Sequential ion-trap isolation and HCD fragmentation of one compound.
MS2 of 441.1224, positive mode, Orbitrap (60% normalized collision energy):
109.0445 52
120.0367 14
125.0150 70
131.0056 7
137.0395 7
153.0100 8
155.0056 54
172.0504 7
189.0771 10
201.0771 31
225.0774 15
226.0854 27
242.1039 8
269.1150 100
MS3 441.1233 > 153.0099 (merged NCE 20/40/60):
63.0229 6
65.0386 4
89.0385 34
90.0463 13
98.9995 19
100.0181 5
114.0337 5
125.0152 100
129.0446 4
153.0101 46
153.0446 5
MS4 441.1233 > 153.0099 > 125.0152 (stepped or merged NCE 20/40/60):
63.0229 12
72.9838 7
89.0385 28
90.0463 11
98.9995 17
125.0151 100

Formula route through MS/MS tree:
C21H19ClFN6O2+ -(C13H13FN6O)-> C8H6ClO+ -(CO)-> C7H6Cl+
How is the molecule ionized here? [M+H]+. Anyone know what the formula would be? C21H18ClFN6O2. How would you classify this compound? Pyrimidines and pyrimidine derivatives. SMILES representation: Cn1nccc1Nc1nccc(-c2ccn(C(CO)c3ccc(Cl)c(F)c3)c(=O)c2)n1. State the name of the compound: Ravoxertinib.
